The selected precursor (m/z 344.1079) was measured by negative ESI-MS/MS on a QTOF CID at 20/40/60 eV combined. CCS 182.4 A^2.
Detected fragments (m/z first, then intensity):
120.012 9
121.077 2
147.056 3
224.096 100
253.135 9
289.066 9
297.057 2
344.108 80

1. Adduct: [M-H]-
2. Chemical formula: C17H19N3O3S
3. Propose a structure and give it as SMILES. CCc1cnccc1NC(=O)c1cccc(S(=O)(=O)NC2CC2)c1
